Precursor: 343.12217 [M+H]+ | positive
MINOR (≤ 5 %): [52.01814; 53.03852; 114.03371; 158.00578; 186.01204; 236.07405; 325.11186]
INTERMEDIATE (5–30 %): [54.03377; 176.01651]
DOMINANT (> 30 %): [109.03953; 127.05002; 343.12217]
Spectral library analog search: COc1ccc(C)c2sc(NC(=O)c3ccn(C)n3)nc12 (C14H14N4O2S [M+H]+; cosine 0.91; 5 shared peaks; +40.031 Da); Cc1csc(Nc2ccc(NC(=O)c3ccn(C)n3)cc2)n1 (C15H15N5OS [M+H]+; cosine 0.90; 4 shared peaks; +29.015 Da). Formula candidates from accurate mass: C17H18N4O2S (-0.4 ppm), C11H17F3N4O5 (-0.6 ppm), C18H24Cl2O2 (-1.3 ppm), C25H14N2 (-2.4 ppm), C12H18F4N4OS (+3.4 ppm); 36 CHNOPSFCl formulas within 5 ppm. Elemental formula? C17H18N4O2S. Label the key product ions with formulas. 325.11186 C17H17N4OS+, 176.01651 C9H6NOS+, 109.03953 C5H5N2O+, 52.01814 C3H2N+. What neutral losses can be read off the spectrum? H2O (water) to 325.11186. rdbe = 11. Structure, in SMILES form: CCCOc1ccc(-c2csc(NC(=O)c3ccn(C)n3)n2)cc1. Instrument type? Orbitrap ID-X, MSn scans merged into one pseudo-MS2. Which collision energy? merged NCE 20/40/45/60.
